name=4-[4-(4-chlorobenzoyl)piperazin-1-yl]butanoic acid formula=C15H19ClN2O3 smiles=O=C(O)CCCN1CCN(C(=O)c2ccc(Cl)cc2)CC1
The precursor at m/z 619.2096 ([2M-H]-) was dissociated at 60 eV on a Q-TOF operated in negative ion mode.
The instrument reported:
111.000 <0.10>;
154.007 <0.02>;
223.065 <0.12>;
249.080 <0.10>;
265.112 <0.12>;
309.101 <1.00>
